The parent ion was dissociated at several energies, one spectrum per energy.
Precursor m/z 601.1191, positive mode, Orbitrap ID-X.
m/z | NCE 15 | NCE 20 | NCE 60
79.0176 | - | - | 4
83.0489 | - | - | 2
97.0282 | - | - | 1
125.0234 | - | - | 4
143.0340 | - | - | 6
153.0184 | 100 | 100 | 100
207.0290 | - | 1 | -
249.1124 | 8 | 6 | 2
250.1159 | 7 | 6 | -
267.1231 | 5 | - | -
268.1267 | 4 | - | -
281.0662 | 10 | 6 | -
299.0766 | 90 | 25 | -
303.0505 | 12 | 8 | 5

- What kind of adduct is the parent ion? [M+H]+
- Top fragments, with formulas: 303.0505 C15H11O7+; 299.0766 C13H15O8+; 153.0184 C7H5O4+
- What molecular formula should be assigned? C28H24O15
- Write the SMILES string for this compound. CC1OC(Oc2c(-c3ccc(O)c(O)c3)oc3cc(O)cc(O)c3c2=O)C(O)C(OC(=O)c2cc(O)c(O)c(O)c2)C1O
- Can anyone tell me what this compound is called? 3''-Galloylquercitrin
